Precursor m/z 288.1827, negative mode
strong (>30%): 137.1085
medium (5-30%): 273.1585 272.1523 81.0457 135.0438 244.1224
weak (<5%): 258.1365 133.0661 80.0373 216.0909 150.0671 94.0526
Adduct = [M-H]-
Formula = C15H23N5O
Rdbe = 7
Smiles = CCCCn1cc(C(=O)Nc2cnn(C)c2CC)c(C)n1
Instrument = Bruker timsTOF Pro 2
Collision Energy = 40 eV
Ccs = 181.2
